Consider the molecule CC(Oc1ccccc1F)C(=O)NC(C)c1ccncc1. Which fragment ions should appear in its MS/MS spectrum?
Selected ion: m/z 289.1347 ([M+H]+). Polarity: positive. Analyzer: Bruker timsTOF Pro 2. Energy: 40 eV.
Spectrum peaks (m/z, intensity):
'65.039','3';
'79.042','7';
'80.050','7';
'92.050','13';
'93.034','3';
'94.065','3';
'106.065','55';
'107.073','100';
'120.044','6';
'121.077','54';
'132.069','2';
'133.076','12';
'134.060','7';
'161.071','22'
CCS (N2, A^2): 171.2
